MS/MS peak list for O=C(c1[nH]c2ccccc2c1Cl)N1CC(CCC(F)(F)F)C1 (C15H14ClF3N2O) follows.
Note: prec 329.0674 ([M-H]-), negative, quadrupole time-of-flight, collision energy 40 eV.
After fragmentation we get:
329.067(4) <C15H13ClF3N2O->
309.062(41) <C15H12ClF2N2O->
234.012(3)
205.017(57) <C10H6ClN2O->
169.041(100) <C10H5N2O->
150.012(35) <C8H5ClN->
149.006(4)
141.046(13)
CCS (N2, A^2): 175.0
